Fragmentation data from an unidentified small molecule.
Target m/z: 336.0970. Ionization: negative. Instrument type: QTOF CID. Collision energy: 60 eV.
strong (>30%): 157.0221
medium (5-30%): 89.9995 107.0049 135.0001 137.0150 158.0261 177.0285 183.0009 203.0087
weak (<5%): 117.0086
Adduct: [M-H]-
Fragments: 203.0087 C7H2F3N2O2-, 183.0009 C7HF2N2O2-, 177.0285 C6H4F3N2O-, 157.0221 C6H3F2N2O-
Formula: C16H14F3N3O2
Rdbe: 10
Smiles: O=C(Nc1cc(C(F)(F)F)c[nH]c1=O)NC1CC1c1ccccc1
